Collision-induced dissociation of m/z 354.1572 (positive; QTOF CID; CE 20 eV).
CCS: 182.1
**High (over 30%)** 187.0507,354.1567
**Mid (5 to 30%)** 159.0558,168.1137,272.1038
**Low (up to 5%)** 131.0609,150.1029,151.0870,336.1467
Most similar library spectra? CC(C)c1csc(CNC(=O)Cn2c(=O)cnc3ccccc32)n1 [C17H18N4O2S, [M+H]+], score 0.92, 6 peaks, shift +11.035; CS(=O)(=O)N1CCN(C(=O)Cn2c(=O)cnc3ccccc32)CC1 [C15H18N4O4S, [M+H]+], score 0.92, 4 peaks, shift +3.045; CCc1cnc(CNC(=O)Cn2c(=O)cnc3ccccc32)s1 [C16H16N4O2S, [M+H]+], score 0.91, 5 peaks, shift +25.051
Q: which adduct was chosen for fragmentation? [M+H]+
Empirical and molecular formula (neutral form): C18H19N5O3
Annotated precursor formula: C18H20N5O3+
Unsaturation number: 12
Structural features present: amide; benzene ring; pyrazole
Best-matching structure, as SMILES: Cn1nccc1C1OCCC1NC(=O)Cn1c(=O)cnc2ccccc21
